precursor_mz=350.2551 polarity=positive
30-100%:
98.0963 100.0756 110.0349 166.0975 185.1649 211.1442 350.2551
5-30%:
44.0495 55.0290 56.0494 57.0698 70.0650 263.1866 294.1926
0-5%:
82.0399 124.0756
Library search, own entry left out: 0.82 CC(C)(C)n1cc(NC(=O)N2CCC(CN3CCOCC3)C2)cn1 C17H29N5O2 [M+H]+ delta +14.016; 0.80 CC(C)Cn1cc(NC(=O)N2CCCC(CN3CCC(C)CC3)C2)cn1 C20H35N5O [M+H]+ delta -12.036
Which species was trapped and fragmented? [M+H]+
Candidate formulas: C18H31N5O2 (+0.1 ppm), C18H39NOS2 (+1.5 ppm), C13H32ClN9 (+2.6 ppm), C16H36N3O3P (-4.6 ppm); 6 CHNOPSFCl formulas within 5 ppm
Molecular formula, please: C18H31N5O2
Proposed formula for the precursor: C18H32N5O2+
Assign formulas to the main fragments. 211.1442 C11H19N2O2+; 185.1649 C10H21N2O+; 110.0349 C4H4N3O+; 100.0756 C5H10NO+; 98.0963 C6H12N+
SMILES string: CC(C)(C)n1cc(NC(=O)N2CCCC(CN3CCOCC3)C2)cn1
MS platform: Orbitrap ID-X, MSn scans merged into one pseudo-MS2
CE: stepped or merged NCE 20/30/40/60
